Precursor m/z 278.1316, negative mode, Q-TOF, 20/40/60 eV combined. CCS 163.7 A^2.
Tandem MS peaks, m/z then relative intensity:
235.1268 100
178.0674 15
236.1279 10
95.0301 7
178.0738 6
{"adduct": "[M-H]-", "formula": "C14H18FN3O2", "smiles": "CC1NCCC1C(=O)NC(C(N)=O)c1ccc(F)cc1"}
